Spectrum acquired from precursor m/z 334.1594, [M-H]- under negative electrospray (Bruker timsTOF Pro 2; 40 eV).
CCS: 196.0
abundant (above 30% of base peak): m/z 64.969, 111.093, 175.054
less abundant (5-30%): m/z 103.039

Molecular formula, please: C17H25N3O2S. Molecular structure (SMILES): CCCN1CCC(CNS(=O)(=O)Cc2cccc(C#N)c2)CC1.
